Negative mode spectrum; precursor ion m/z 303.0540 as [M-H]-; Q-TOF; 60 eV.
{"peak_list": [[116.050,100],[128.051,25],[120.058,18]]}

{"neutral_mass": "304.0615", "formula": "C15H13ClN2O3", "smiles": "O=C(NC(Cc1ccccc1)C(=O)O)c1cc(Cl)ccn1"}
